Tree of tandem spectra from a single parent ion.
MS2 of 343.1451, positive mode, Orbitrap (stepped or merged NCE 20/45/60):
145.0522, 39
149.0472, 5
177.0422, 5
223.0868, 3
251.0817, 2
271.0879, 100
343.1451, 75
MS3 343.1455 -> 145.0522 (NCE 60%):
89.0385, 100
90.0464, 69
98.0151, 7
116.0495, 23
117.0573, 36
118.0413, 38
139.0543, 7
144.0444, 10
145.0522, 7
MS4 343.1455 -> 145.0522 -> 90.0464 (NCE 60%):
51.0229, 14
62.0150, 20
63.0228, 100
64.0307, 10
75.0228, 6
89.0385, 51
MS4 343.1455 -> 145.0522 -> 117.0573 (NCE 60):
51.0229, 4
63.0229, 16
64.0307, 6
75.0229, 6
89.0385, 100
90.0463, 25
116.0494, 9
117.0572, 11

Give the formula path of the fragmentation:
C19H20FN2O3+ -(C10H13FNO2)-> C9H7NO+ -(C2HNO)-> C7H6+
C19H20FN2O3+ -(C10H13FNO2)-> C9H7NO+ -(CO)-> C8H7N+
Ion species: [M+H]+
Proposed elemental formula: C19H19FN2O3
Give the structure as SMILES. CC(C)(O)COc1ccc2c(Oc3ccc(N)cc3F)ccnc2c1
